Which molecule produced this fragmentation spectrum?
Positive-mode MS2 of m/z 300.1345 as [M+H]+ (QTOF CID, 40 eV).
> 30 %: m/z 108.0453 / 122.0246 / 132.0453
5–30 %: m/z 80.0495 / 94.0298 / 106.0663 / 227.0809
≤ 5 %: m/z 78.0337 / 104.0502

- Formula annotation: C16H17N3O3
- What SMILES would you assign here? CC(=O)N(C)Cc1ccccc1NC(=O)c1cccnc1O
